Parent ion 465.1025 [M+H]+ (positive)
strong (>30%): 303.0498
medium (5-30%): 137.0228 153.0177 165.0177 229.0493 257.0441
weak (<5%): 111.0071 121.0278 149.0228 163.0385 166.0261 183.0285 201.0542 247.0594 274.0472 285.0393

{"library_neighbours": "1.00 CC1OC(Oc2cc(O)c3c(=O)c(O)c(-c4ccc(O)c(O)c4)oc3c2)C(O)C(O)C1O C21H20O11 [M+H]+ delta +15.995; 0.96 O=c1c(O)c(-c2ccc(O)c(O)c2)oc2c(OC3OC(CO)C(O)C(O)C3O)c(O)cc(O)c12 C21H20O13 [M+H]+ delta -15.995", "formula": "C21H20O12", "fragments": "303.0498 C15H11O7+; 285.0393 C15H9O6+; 257.0441 C14H9O5+; 165.0177 C8H5O4+; 153.0177 C7H5O4+", "diagnostic_ions": "153.0177 = flavonoid A-ring RDA ion (1,3A+)", "np_class": "Shikimates and Phenylpropanoids > Flavonoids", "groups": "phenol; alcohol; glycoside; benzene ring", "smiles": "O=c1c(O)c(-c2ccc(O)c(O)c2)oc2cc(OC3OC(CO)C(O)C(O)C3O)cc(O)c12", "name": "Quercimeritrin", "reported_from": "Salix purpurea, Salix pentandroides, Salix caprea and 38 more", "instrument": "Orbitrap ID-X", "collision_energy": "60% (normalized)"}
